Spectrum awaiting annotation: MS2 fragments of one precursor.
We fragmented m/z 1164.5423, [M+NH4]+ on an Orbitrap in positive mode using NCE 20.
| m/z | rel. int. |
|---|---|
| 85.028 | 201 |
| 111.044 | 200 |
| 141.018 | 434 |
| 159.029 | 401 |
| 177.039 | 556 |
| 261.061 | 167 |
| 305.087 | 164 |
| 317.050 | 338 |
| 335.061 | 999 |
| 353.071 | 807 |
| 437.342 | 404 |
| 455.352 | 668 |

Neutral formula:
C54H82O26
Structure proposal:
CC1OC(OC2C(OC3C(OC4C(OC5CCC6(C)C(CCC7(C)C6CC=C6C8CC(C)(C(=O)O)CCC8(C)CCC67C)C5(C)CO)OC(C(=O)O)C(O)C4O)OC(C(=O)O)C(O)C3O)OC(C(=O)O)C(O)C2O)C(O)C(O)C1O
